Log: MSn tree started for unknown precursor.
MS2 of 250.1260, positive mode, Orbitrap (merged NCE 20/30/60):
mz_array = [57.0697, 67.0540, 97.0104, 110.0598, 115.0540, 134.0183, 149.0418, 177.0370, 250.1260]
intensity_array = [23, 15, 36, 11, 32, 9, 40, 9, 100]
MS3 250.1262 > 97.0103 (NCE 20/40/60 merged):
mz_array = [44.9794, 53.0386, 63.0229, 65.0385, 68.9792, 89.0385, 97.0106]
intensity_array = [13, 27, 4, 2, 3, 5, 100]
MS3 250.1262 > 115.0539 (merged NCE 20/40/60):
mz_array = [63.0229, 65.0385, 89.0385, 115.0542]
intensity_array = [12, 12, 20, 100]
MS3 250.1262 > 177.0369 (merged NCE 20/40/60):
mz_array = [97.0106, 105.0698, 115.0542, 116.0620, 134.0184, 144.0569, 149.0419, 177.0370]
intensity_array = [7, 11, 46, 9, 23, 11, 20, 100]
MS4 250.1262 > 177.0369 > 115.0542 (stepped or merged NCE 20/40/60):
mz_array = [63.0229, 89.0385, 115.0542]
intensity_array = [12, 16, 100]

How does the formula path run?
C14H20NOS+ -(C9H15NO)-> C5H5S+
C14H20NOS+ -(C4H11N)-> C10H9OS+ -(CH2OS)-> C9H7+
1. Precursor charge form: [M+H]+
2. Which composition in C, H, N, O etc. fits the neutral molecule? C14H19NOS
3. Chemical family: Fatty Acyls / Fatty amides
4. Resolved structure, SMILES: CC(C)CNC(=O)C=CC=CCc1cccs1
